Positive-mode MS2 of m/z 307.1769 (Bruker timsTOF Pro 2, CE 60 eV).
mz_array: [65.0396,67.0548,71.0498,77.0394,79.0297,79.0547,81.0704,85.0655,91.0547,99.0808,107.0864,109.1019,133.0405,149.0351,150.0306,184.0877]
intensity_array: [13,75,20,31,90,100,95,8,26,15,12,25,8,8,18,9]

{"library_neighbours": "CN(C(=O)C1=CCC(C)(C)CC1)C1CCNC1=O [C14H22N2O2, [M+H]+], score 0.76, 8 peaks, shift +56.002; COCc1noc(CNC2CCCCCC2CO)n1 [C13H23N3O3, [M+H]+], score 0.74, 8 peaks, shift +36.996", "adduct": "[M+H]+", "candidate_formulas": "C15H22N4O3 (+1.4 ppm), C13H24F2N4S (+2.1 ppm), C10H23ClN8O (+4.2 ppm), C14H26O7 (+5.8 ppm); 15 CHNOPSFCl formulas within 10 ppm", "formula": "C15H22N4O3", "smiles": "CCC1(CC)C(NC(=O)c2nccnc2C(N)=O)CC1OC"}
